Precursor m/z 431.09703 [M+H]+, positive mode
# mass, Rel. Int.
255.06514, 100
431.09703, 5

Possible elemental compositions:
C21H18O10 (-0.6 ppm), C15H25ClFN2O5PS (+0.7 ppm), C9H16ClF5N8O4 (-1.3 ppm), C11H24FO14P (+2.3 ppm), C11H20Cl2F4N6O3 (-2.9 ppm); 154 CHNOPSFCl formulas within 5 ppm
Write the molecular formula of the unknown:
C21H18O10
Product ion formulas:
255.06514 C15H11O4+
What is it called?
Chrysin 7-glucuronide
Suggested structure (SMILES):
O=C(O)C1OC(Oc2cc(O)c3c(=O)cc(-c4ccccc4)oc3c2)C(O)C(O)C1O
Instrument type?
Orbitrap ID-X
CE:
NCE 20
